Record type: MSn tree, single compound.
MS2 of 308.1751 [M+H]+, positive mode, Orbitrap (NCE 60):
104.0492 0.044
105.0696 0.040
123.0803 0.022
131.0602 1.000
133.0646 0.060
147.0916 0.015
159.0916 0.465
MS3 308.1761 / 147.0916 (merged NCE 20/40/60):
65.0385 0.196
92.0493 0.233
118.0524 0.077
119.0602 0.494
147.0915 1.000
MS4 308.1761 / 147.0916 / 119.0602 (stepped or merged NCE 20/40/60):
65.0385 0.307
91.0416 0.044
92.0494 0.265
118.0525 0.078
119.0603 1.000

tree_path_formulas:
C19H22N3O+, minus C10H11NO gives C9H11N2+, minus C2H4 gives C7H7N2+
Formula: C19H21N3O
Name: N-[(1-ethyl-1H-indazol-3-yl)methyl]-3,5-dimethylbenzamide
Smiles: CCn1nc(CNC(=O)c2cc(C)cc(C)c2)c2ccccc21
